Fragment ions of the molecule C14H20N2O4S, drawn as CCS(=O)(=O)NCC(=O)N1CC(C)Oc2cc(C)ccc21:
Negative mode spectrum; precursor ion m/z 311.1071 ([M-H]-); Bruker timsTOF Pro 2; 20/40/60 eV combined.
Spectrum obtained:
63.963:8[O2S-] 93.002:100[C2H5O2S-] 120.012:6[C3H6NO2S-] 121.053:91[C7H7NO-] 122.060:24[C7H8NO-] 132.046:2[C8H6NO-] 148.007:21[C4H6NO3S-] 162.092:96[C10H12NO-] 190.087:2[C11H12NO2-] 217.099:43[C12H13N2O2-] 311.108:23[C14H19N2O4S-]
CCS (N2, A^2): 172.1
